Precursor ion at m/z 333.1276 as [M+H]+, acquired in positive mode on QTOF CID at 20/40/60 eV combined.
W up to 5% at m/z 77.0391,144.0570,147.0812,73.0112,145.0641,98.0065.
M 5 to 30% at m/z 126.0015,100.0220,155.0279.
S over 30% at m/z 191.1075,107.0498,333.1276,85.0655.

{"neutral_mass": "332.1195", "diagnostic_ions": "107.0498 = hydroxybenzyl, 77.0391 = phenyl", "formula": "C17H20N2O3S", "smiles": "Cc1ncsc1C(=O)NCc1ccc(OCC2CCCO2)cc1"}
